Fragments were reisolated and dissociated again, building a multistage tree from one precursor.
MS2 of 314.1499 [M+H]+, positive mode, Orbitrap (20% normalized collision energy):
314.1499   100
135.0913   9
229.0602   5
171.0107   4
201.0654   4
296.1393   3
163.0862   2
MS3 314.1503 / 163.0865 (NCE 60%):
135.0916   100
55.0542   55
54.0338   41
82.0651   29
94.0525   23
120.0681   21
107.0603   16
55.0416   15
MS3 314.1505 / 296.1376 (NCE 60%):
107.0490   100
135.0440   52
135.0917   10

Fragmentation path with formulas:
C17H20N3O3+, minus C8H9NO2 gives C9H11N2O+
C17H20N3O3+, minus H2O gives C17H18N3O2+
Anyone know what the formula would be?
C17H19N3O3
Suggested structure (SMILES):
O=C(Cc1cn2c(n1)CCCC2)NCc1ccc(C(=O)O)cc1
